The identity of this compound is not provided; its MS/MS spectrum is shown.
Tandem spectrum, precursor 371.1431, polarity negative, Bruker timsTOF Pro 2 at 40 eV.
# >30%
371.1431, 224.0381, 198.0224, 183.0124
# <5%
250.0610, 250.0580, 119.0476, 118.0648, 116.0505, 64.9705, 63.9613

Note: [M-H]- assumed; M = 371.1431 + 1.0073 = 372.1504 Da.
Taking C20H24N2O3S from the 97 candidates at 10 ppm (-1.0 ppm error, RDBE 10).
Top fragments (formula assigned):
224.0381 C10H10NO3S-, loss of C10H13N
198.0224 C8H8NO3S-, loss of C12H15N
183.0124 C8H7O3S-, loss of C12H16N2
118.0648 C8H8N-, loss of C12H15NO3S
63.9613 O2S-, loss of C20H23N2O
Matched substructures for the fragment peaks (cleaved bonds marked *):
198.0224 *NS(=O)(=O)c1ccc2c(c1)CCO2
183.0124 *S(=O)(=O)c1ccc2c(c1)CCO2
118.0648 *CN(*)Cc1ccccc1
The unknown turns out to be N-(1-benzyl-5-methylpyrrolidin-3-yl)-2,3-dihydro-1-benzofuran-5-sulfonamide; its formula is C20H24N2O3S and its SMILES is CC1CC(NS(=O)(=O)c2ccc3c(c2)CCO3)CN1Cc1ccccc1.
